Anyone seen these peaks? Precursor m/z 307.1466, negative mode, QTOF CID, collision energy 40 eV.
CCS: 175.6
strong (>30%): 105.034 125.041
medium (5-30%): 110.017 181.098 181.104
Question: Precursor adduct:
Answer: [M-H]-
Question: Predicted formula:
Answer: C16H21FN2O3
Question: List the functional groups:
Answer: amide, methoxy, benzene ring, aryl fluoride
Question: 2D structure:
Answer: COc1ccc(C(=O)NC2CCCCCC2C(N)=O)c(F)c1
